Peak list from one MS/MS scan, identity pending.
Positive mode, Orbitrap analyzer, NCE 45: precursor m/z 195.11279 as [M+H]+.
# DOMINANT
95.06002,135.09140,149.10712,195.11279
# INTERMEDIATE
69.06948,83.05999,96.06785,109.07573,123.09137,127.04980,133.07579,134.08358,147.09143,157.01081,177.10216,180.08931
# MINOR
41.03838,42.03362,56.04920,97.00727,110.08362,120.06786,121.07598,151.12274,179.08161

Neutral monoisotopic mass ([M+H]+): 195.11279 - 1.0073 = 194.1055 Da
Exam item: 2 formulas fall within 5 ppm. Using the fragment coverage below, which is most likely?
C10H14N2O2 -0.1 ppm, 98%
C5H15ClN6 +4.3 ppm, 6%
Checked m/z 135.09140 again - fits C8H11N2+ under C10H14N2O2, nothing fits under C5H15ClN6.
The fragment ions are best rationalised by C10H14N2O2 (delta -0.1 ppm, RDBE 5).
Which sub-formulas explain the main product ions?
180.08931 C9H12N2O2+, loss of a methyl radical (CH3)
149.10712 C9H13N2+, loss of formic acid (or H2O + CO) (CH2O2)
135.09140 C8H11N2+, loss of C2H4O2
96.06785 C5H8N2+, loss of C5H7O2
95.06002 C5H7N2+, loss of C5H8O2
83.05999 C4H7N2+, loss of C6H8O2
69.06948 C5H9+, loss of C5H6N2O2
Bond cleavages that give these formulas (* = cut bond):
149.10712 *C1CC(C)c2nc(C)cn2C1
96.06785 *Cn1cc(C)nc1*
95.06002 *Cn1cc(C)nc1*
83.05999 *c1nc(C)cn1*
Conclusion: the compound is Cc1cn2c(n1)C(C)CC(C(=O)O)C2, formula C10H14N2O2.
